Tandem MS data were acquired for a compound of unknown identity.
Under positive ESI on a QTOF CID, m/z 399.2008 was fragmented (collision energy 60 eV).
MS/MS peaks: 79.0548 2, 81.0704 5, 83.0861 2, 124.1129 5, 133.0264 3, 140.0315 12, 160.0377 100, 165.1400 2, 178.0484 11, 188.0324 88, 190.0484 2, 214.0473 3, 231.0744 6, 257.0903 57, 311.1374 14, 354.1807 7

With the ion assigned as [M+H]+, the free molecule has mass 399.2008 - 1.0073 = 398.1935.
Mass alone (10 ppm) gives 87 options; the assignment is C19H25F3N4O2, error +1.4 ppm, RDBE 8.
Fragment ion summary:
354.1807 C18H23F3N3O+, loss of formamide (or NH3 + CO) (CH3NO)
311.1374 C16H18F3N2O+, loss of C3H8N2O
257.0903 C12H12F3N2O+, loss of C7H14N2O
231.0744 C10H10F3N2O+, loss of C9H16N2O
214.0473 C10H7F3NO+, loss of C9H19N3O
188.0324 C8H5F3NO+, loss of C11H21N3O
160.0377 C7H5F3N+, loss of C12H21N3O2
124.1129 C8H14N+, loss of C11H12F3N3O2
81.0704 C6H9+, loss of C13H17F3N4O2
Conclusion: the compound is Cc1ncc(C(F)(F)F)cc1C(=O)N1CCN(C2(C(N)=O)CCCCC2)CC1, formula C19H25F3N4O2.
